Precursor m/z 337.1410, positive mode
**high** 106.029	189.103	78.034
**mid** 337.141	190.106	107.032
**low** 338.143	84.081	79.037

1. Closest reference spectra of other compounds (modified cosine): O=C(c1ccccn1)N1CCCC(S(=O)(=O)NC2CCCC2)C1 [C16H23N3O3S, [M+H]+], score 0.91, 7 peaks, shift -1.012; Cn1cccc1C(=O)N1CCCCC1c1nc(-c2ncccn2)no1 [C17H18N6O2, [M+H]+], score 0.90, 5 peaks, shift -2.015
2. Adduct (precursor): [M+H]+
3. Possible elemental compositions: C17H16N6O2 (+0.7 ppm), C15H26FO3PS (+3.8 ppm), C12H24F4N2S2 (+6.0 ppm), C9H21ClN10S (-6.7 ppm); 63 CHNOPSFCl formulas within 10 ppm
4. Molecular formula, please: C17H16N6O2
5. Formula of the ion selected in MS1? C17H17N6O2+
6. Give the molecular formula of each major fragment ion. 189.103 C11H13N2O+; 106.029 C6H4NO+; 78.034 C5H4N+
7. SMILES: O=C(c1cccnc1)N1CCCCC1c1nc(-c2ncccn2)no1
8. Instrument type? Bruker timsTOF Pro 2
9. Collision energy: stepped 20/40/60 eV
10. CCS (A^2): 177.4
